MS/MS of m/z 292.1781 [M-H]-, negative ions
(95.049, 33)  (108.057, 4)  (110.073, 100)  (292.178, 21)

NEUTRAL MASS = 293.1852
FORMULA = C14H23N5O2
SMILES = Cc1cc(NC(=O)NCCN2CCCCCC2=O)n(C)n1
INSTRUMENT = Bruker timsTOF Pro 2
COLLISION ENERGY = 20/40/60 eV combined
CCS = 175.4
